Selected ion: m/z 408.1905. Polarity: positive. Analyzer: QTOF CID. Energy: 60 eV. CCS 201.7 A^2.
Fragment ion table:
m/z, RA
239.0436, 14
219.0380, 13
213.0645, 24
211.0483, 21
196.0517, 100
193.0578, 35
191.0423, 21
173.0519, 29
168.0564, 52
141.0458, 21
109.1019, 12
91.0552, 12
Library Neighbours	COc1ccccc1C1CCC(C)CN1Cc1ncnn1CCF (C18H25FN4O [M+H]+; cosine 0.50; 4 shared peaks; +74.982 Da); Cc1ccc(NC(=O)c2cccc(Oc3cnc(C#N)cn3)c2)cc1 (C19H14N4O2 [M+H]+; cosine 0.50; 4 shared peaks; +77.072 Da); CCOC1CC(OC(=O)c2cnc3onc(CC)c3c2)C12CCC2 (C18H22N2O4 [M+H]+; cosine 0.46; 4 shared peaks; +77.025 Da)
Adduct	[M+H]+
Candidate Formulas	C13H26ClF4N7O (+2.1 ppm), C21H24F3N3O2 (+2.9 ppm), C23H25N3O4 (-3.2 ppm), C13H32ClFN5O4P (-7.9 ppm); 109 CHNOPSFCl formulas within 10 ppm
Formula	C21H24F3N3O2
Fragments	239.0436 C11H6F3N2O+; 213.0645 C10H8F3N2+; 211.0483 C10H6F3N2+; 109.1019 C8H13+
Smiles	O=C(NC1CCC2(CCOCC2)CC1)c1cccc(-n2nccc2C(F)(F)F)c1
